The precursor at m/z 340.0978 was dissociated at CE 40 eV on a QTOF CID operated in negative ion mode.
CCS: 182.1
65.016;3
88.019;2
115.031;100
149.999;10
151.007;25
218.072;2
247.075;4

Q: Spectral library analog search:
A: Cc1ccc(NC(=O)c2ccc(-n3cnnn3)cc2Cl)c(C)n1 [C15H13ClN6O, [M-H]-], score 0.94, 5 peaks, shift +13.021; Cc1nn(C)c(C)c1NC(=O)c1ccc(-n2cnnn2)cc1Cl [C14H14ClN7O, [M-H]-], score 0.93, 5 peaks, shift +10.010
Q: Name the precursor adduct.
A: [M-H]-
Q: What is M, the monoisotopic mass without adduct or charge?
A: 341.1043
Q: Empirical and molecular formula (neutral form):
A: C17H16ClN5O
Q: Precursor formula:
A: C17H15ClN5O-
Q: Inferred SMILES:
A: CCCc1ccccc1NC(=O)c1ccc(-n2cnnn2)cc1Cl
